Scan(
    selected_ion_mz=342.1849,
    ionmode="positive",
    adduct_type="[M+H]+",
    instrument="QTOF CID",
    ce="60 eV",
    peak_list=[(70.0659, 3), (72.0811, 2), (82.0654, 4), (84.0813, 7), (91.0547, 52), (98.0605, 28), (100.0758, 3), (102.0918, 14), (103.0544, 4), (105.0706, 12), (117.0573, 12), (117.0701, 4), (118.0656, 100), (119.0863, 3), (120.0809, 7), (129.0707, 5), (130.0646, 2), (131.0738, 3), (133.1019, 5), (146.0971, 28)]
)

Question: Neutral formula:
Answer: C16H27N3O3S
Question: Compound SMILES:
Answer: CC1CN(S(=O)(=O)NCC(N)c2ccc(C(C)C)cc2)CCO1
